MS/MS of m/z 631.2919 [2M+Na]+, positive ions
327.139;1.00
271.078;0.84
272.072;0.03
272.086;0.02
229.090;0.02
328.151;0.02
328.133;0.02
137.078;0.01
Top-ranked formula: C13H19F3N4O. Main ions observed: 271.078 C9H11F3N4NaO+. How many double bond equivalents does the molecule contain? 5. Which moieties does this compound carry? amide; trifluoromethyl. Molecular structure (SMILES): CC(C)(C)n1cc(C(=O)N(CC(F)(F)F)C2CCC2)nn1. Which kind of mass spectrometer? Bruker timsTOF Pro 2. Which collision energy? 60 eV. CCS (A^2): 251.7.
